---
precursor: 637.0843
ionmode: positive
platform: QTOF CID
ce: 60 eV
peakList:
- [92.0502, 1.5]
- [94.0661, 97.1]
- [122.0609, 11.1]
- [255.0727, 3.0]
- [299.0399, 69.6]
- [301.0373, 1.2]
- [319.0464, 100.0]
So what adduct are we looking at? [2M+H]+. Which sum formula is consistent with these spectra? C13H10ClF3N2O2. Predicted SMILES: Cn1ccc(Cn2cc(C(F)(F)F)cc(Cl)c2=O)cc1=O.
